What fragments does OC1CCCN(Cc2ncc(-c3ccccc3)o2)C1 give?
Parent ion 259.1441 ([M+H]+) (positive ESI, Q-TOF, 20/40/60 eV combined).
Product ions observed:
mz[77.039] = 0.10
mz[84.081] = 0.05
mz[96.081] = 0.04
mz[103.055] = 0.57
mz[105.034] = 0.07
mz[114.092] = 1.00
mz[158.061] = 0.82
mz[259.145] = 0.34
Collision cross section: 165.3
